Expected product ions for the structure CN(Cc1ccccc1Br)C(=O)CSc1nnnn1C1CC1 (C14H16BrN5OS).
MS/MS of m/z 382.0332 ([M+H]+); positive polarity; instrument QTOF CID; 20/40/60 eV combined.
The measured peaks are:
71.9896; 25 | 89.0383; 68 | 90.0464; 172 | 122.0188; 76 | 150.0370; 152 | 151.0442; 126 | 168.9651; 1000 | 183.0337; 133 | 194.0645; 22 | 197.9905; 23 | 200.0074; 46 | 200.9368; 24 | 229.9629; 52 | 231.9612; 69 | 271.9744; 253 | 382.0340; 77
